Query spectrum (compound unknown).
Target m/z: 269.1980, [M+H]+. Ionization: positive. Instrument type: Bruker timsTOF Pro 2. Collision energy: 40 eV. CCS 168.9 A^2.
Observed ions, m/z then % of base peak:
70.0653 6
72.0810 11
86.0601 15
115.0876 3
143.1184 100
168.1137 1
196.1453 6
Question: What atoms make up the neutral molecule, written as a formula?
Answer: C13H24N4O2
Question: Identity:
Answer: 2-{[(5-tert-butyl-1,3,4-oxadiazol-2-yl)methyl](ethyl)amino}-N-ethylacetamide
Question: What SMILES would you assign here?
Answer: CCNC(=O)CN(CC)Cc1nnc(C(C)(C)C)o1
